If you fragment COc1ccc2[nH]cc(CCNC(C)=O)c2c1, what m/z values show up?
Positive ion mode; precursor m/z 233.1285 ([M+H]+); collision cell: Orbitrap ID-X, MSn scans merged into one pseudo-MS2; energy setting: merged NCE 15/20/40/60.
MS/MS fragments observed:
#Mass, intensity, Ion
103.0542, 0.06, 
115.0543, 0.05, C9H7+
130.0652, 0.44, C9H8N+
131.0730, 0.23, C9H9N+
143.0731, 0.16, C10H9N+
159.0680, 0.36, C10H9NO+
174.0915, 1.00, C11H12NO+
216.1022, 0.06, C13H14NO2+
